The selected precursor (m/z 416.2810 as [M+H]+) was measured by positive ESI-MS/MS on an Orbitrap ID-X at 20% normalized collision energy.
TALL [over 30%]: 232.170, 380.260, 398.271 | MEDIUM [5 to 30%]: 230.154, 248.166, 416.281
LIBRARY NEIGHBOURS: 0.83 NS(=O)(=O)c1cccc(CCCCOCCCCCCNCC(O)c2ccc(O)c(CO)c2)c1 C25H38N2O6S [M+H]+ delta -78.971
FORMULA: C25H37NO4
FRAGMENTS: 398.271 C25H36NO3+, 380.260 C25H34NO2+, 232.170 C15H22NO+
NEUTRAL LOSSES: H2O (water) to 398.271, H4O2 (two waters) to 380.260
SMILES: OCc1cc(C(O)CNCCCCCCOCCCCc2ccccc2)ccc1O
NAME: salmeterol
